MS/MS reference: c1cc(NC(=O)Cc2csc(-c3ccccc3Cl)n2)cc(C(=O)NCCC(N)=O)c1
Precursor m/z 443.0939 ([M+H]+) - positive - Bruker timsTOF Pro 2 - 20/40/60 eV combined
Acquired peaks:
major (above 30% of base peak)	443.0945; 426.0675; 355.0306; 207.9990
moderate (5-30%)	235.9938; 146.0244
CCS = 201.3
